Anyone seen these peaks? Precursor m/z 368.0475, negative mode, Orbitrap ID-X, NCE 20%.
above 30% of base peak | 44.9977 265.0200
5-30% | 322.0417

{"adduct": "[M+HCOO]-", "fragments": "322.0417 C14H13ClN3O2S-, 265.0200 C12H10ClN2OS-", "formula": "C14H14ClN3O2S", "groups": "amide; benzene ring; thiazole; aryl chloride", "smiles": "CNC(=O)c1nc(C(=O)NCCc2ccc(Cl)cc2)cs1", "name": "N4-[2-(4-CHLOROPHENYL)ETHYL]-N2-METHYL-1,3-THIAZOLE-2,4-DICARBOXAMIDE"}
